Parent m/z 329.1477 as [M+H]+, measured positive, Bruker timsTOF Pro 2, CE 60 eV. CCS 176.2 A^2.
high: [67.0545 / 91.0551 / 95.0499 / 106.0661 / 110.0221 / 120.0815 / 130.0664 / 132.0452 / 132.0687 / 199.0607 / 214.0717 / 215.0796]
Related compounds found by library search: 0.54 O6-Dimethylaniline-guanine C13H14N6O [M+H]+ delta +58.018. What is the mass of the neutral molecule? 328.1399. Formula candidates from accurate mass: C16H19F3N2O2 (+1.7 ppm), C10H22ClFN6O3 (-6.6 ppm), C11H17F5N6 (-9.3 ppm); 50 CHNOPSFCl formulas within 10 ppm. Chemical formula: C16H19F3N2O2. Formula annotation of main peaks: 215.0796 C10H10F3N2+, 214.0717 C10H9F3N2+, 199.0607 C10H8F3N+, 132.0687 C8H8N2+, 110.0221 C3H3F3N+. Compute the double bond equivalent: 7. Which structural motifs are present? amide; alcohol; tertiary amine; benzene ring; trifluoromethyl. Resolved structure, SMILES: O=C(Nc1cccc2c1CN(CC(F)(F)F)C2)C1(O)CCCC1.
